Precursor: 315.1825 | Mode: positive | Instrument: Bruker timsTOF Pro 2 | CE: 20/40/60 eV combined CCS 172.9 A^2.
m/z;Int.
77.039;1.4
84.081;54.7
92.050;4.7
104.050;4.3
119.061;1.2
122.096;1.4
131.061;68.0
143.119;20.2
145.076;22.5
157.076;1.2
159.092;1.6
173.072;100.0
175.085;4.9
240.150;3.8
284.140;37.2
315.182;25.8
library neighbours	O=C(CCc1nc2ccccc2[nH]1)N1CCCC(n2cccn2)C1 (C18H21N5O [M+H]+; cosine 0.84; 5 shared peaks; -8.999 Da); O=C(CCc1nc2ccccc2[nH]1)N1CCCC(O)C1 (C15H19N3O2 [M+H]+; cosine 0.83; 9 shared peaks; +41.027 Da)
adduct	[M+H]+
neutral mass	314.1743
formula	C17H22N4O2
name	1-[3-(1H-1,3-benzodiazol-2-yl)propanoyl]-N-methylpiperidine-2-carboxamide
smiles	CNC(=O)C1CCCCN1C(=O)CCc1nc2ccccc2[nH]1
